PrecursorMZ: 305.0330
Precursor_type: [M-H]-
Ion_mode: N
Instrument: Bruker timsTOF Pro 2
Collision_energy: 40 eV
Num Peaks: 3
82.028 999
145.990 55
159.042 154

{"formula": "C10H9F3N4O2S", "precursor_ion": "C10H8F3N4O2S-", "groups": "sulfonamide; benzene ring; trifluoromethyl", "smiles": "O=S(=O)(Cc1ccccc1C(F)(F)F)Nc1nnc[nH]1"}
